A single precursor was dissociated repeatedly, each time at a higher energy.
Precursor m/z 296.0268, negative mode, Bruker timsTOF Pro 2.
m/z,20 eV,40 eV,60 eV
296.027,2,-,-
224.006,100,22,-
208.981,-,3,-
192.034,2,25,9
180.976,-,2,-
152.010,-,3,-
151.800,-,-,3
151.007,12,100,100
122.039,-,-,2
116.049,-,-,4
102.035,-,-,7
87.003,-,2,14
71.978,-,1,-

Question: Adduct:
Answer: [M-H]-
Question: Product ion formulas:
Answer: 224.006 C9H7ClN3S-, 87.003 C2H3N2S-
Question: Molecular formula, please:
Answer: C12H12ClN3O2S
Question: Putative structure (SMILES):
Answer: CN(CCC(=O)O)c1nnc(-c2ccccc2Cl)s1
